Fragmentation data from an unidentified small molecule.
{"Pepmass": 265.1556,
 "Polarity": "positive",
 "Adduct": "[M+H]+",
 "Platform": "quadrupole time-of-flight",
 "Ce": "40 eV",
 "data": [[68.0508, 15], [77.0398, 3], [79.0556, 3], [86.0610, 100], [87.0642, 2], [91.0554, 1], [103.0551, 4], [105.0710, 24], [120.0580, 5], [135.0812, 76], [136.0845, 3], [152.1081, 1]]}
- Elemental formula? C14H20N2O3
- Any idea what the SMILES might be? COc1cccc(CCNC(=O)C2CC(O)CN2)c1
